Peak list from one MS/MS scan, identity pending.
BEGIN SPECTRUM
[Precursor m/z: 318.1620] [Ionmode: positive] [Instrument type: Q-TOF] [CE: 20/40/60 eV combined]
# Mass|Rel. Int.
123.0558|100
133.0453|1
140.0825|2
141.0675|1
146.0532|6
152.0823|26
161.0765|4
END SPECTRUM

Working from [M+H]+: M = 318.1620 - 1.0073 = 317.1547 Da.
Taking C17H20FN3O2 from the 31 candidates at 10 ppm (+2.4 ppm error, RDBE 9).
Which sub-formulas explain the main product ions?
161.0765 C11H10F+, loss of C6H11N3O2
152.0823 C7H10N3O+, loss of C10H11FO
146.0532 C10H7F+, loss of C7H14N3O2
123.0558 C6H7N2O+, loss of C11H14FNO
Annotation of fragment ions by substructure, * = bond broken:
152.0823 *CNC(=O)c1cc(CC)n[nH]1
123.0558 *C(=O)c1cc(CC)n[nH]1
Best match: O=C(NCC1CCOC1c1ccc(F)cc1)c1cc(CC)n[nH]1 [C17H20FN3O2]
